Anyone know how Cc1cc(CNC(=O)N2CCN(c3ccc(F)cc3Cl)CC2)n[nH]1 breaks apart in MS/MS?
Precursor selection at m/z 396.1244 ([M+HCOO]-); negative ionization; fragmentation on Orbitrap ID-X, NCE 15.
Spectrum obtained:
S (over 30%): m/z 44.9977, 136.0510, 350.1190
M (5 to 30%): m/z 41.9980
W (up to 5%): m/z 396.1252
